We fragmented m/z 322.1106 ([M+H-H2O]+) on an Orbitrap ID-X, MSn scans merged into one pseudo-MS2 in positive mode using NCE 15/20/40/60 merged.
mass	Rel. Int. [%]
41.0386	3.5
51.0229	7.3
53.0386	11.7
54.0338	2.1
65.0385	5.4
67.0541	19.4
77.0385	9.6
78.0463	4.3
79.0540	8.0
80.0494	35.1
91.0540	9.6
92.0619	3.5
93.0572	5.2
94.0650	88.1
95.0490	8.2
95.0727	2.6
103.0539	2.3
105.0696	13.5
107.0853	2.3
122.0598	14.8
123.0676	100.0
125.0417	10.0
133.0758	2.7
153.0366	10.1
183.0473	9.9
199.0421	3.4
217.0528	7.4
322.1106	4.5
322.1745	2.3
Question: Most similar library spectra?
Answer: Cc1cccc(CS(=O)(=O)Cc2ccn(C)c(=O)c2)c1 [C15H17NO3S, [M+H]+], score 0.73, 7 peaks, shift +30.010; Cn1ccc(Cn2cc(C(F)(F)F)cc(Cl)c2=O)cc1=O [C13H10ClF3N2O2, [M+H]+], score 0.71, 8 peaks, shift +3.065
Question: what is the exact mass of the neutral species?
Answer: 339.1140
Question: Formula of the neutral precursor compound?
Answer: C16H21NO5S
Question: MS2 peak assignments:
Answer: 153.0366 C8H9OS+, 123.0676 C7H9NO+, 122.0598 C7H8NO+, 105.0696 C8H9+, 94.0650 C6H8N+, 80.0494 C5H6N+, 67.0541 C5H7+, 53.0386 C4H5+
Question: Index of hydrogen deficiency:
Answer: 7
Question: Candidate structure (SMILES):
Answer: COc1cc(C)c(C)cc1S(=O)(=O)NCC(C)(O)c1ccco1
